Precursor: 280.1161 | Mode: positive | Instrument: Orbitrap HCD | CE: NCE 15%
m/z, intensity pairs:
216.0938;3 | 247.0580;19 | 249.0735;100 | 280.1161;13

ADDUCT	[M+H]+
CANDIDATE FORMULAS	C9H17F4NO4 (-2.0 ppm), C18H17NS (+2.3 ppm), C10H18F5NS (+2.9 ppm), C10H13N7O3 (+3.0 ppm), C10H21N3O2S2 (+4.7 ppm); 10 CHNOPSFCl formulas within 5 ppm
FORMULA	C18H17NS
PRECURSOR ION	C18H18NS+
SMILES	c1ccc2ccccc2c1Sc1ccccc1CNC
NAME	IFN alpha-IFNAR-IN-1
